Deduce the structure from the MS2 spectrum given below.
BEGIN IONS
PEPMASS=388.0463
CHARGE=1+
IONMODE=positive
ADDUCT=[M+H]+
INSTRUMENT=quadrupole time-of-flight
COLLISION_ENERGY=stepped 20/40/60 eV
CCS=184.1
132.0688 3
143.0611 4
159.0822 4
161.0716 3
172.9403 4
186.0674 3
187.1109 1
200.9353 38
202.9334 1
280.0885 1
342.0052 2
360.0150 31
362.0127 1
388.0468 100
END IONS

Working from [M+H]+: M = 388.0463 - 1.0073 = 387.0390 Da.
The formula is C18H15BrFN3O (+2.0 ppm, RDBE 12).
Interpretation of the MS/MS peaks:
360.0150 C16H12BrFN3O+, loss of ethylene (C2H4)
200.9353 C7H3BrFO+, loss of C11H13N3
172.9403 C6H3BrF+, loss of C12H13N3O
It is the C18H15BrFN3O compound drawn as c1ccc(Br)c(C(=O)Nc2cccc(-c3nccn3CC)c2)c1F.
